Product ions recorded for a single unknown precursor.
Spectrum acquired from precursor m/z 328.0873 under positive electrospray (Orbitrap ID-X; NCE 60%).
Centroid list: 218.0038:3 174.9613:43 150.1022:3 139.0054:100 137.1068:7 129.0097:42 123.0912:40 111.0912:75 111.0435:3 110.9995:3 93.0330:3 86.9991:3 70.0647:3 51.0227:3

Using [M+H]+, the arithmetic 328.0873 - 1.0073 gives 327.0800 Da for M.
Mass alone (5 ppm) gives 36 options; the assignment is C14H18ClN3O2S, error -2.5 ppm, RDBE 7.
Peak-by-peak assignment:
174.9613 C6H4ClO2S+, loss of C8H15N3
137.1068 C8H13N2+, loss of C6H6ClNO2S
123.0912 C7H11N2+, loss of C7H8ClNO2S
111.0912 C6H11N2+, loss of C8H8ClNO2S
110.9995 C6H4Cl+, loss of C8H15N3O2S
Thus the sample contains [(4-chlorophenyl)sulfonyl][2-(3,4,5-trimethylpyrazolyl)ethyl]amine (C14H18ClN3O2S), drawn as Cc1nn(CCNS(=O)(=O)c2ccc(Cl)cc2)c(C)c1C.
